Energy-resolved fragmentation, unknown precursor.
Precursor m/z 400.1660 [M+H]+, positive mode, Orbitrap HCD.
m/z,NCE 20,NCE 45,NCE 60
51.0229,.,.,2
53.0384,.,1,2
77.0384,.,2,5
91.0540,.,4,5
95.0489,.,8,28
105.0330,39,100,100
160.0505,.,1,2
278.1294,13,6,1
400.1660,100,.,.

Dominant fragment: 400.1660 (C24H22N3O3+) at low energy, 105.0330 (C7H5O+) at high energy.
Product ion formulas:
278.1294 C17H16N3O+; 105.0330 C7H5O+
Assigned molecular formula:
C24H21N3O3
Any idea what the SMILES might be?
O=C(O)c1ccc2c(c1)nc(NC(=O)c1ccccc1)n2CCCc1ccccc1
